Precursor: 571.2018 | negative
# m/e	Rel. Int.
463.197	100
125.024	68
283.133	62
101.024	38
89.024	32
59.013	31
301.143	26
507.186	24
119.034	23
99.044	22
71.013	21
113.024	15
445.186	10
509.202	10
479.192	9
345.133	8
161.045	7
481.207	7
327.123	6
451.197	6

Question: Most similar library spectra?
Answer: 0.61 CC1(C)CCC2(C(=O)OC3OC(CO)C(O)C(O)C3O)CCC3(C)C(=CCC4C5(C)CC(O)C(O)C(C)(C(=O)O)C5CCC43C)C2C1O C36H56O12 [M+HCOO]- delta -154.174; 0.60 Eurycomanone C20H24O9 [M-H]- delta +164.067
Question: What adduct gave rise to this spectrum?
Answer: [M-H]-
Question: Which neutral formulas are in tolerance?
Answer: C18H39F2N4O10PS (-0.3 ppm), C19H38ClF4N6O3PS (+0.4 ppm), C26H36O14 (-2.5 ppm); 318 CHNOPSFCl formulas within 5 ppm
Question: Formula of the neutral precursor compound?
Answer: C26H36O14
Question: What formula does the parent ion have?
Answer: C26H35O14-
Question: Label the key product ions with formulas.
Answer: 507.186 C25H31O11-, 463.197 C24H31O9-, 301.143 C18H21O4-, 283.133 C18H19O3-, 125.024 C6H5O3-, 101.024 C4H5O3-, 89.024 C3H5O3-, 59.013 C2H3O2-
Question: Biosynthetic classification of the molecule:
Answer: Terpenoids; Triterpenoids
Question: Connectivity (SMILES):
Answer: OC1C(CO)OC(OC2C=C(C)C3CC4OC(=O)C(O)C5(O)C(=C)C(O)C6(O)OCC45C6C3(C)C2O)C(O)C1O
Question: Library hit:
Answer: Eurycomanol 2-O-
Question: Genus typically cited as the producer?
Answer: Eurycoma
Question: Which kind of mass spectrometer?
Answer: Orbitrap ID-X
Question: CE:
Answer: NCE 30
